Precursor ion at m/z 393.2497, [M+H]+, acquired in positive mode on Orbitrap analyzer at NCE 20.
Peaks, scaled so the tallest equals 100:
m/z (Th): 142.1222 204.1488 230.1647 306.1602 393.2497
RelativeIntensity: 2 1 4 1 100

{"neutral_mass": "392.2437", "candidate_formulas": "C13H32N10O2S (-1.6 ppm), C14H33N8O3P (+2.8 ppm), C21H28N8 (-3.2 ppm), C23H31F3N2 (-3.8 ppm); 22 CHNOPSFCl formulas within 5 ppm", "formula": "C21H28N8", "fragments": "230.1647 C14H20N3+", "groups": "piperazine, pyrimidine", "smiles": "c1(C)c(C)nc2ncnn2c1N1CCN(c2nc(C3CC3)nc(C)c2CC)CC1"}
